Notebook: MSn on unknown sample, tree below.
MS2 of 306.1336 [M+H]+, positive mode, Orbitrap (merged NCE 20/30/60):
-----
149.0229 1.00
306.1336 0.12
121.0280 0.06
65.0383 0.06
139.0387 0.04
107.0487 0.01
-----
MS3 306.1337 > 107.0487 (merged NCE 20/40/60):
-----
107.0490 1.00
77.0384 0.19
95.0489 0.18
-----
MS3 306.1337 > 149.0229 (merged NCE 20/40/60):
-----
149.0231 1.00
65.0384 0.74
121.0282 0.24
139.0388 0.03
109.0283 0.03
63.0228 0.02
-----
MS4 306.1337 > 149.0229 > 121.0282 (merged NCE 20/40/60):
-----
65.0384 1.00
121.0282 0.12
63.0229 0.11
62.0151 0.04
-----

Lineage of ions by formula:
C16H20NO5+ -(C9H13NO4)-> C7H7O+
C16H20NO5+ -(C8H15NO2)-> C8H5O3+ -(CO)-> C7H5O2+
1. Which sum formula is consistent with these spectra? C16H19NO5
2. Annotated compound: ethyl 1-(1,3-benzodioxol-5-ylcarbonyl)piperidine-4-carboxylate
3. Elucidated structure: CCOC(=O)C1CCN(C(=O)c2ccc3c(c2)OCO3)CC1
